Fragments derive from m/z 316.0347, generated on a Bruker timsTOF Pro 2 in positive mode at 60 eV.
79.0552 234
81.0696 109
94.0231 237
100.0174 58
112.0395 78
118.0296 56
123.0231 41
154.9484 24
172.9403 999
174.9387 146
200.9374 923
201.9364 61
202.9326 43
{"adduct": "[M+H]+", "formula": "C13H15BrFNO2", "fragments": "172.9403 C6H3BrF+, 112.0395 C5H6NO2+, 94.0231 C6H3F+, 81.0696 C6H9+", "rdbe": "6", "name": "2-bromo-N-(1-cyclopropyl-3-hydroxypropyl)-6-fluorobenzamide", "smiles": "O=C(NC(CCO)C1CC1)c1c(F)cccc1Br"}
